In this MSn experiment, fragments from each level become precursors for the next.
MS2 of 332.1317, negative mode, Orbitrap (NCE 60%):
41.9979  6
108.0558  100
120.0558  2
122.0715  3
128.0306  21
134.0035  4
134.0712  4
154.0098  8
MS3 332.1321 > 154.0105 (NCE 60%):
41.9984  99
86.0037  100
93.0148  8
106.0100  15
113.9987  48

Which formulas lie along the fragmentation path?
C16H16F2N5O- -(C9H14N4)-> C7H2F2NO-
Question: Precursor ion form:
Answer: [M-H]-
Question: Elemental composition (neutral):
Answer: C16H17F2N5O
Question: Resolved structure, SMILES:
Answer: Cc1ccc(N2CCN(C(=O)Nc3cc(F)cc(F)c3)CC2)nn1
